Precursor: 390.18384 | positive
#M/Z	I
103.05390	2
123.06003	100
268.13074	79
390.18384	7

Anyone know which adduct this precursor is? [M+H]+. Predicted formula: C21H20FN7. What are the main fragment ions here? 268.13074 C13H14N7+; 123.06003 C8H8F+. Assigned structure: CC(Nc1cc(-c2cnn(C)c2)cc(Nc2cnccn2)n1)c1ccc(F)cc1. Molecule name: ilginatinib. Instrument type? Orbitrap ID-X. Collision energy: NCE 30.
